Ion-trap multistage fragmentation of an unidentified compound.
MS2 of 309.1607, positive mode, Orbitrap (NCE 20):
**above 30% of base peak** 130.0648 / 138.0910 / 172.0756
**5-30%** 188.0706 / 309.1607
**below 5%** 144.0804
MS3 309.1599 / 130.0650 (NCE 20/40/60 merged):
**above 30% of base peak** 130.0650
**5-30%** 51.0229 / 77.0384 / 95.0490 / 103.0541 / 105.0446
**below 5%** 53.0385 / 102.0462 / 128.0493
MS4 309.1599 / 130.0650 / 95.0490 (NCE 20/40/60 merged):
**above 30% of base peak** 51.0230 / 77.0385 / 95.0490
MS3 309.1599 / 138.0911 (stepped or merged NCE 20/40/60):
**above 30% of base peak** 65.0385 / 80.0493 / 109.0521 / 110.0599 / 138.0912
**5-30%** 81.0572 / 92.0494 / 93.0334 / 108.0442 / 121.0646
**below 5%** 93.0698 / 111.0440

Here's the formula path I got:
C19H21N2O2+, minus C10H13NO2 gives C9H8N+
C19H21N2O2+, minus C11H9NO gives C8H12NO+
{"adduct": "[M+H]+", "formula": "C19H20N2O2", "smiles": "CCOc1ccccc1NC(=O)CCc1cccc2[nH]ccc12", "name": "N-(2-ETHOXYPHENYL)-3-(1H-INDOL-4-YL)PROPANAMIDE"}
